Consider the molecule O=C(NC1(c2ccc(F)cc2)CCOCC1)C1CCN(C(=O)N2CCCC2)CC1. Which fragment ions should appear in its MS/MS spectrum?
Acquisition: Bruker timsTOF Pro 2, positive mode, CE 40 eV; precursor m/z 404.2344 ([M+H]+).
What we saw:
LARGE (30-100%) at m/z 98.060 [C5H8NO+],109.045 [C7H6F+],112.076 [C6H10NO+],123.061 [C8H8F+],127.087 [C6H11N2O+],135.061 [C9H8F+],149.077 [C10H10F+],155.082,161.077 [C11H10F+],179.087 [C11H12FO+],209.129 [C11H17N2O2+].
MEDIUM (5-30%) at m/z 84.081 [C5H10N+],110.060 [C6H8NO+],111.092 [C6H11N2+],121.045 [C8H6F+],146.053 [C10H7F+],151.056 [C9H8FO+],226.156.
SMALL (0-5%) at m/z 138.056,151.092 [C10H12F+].
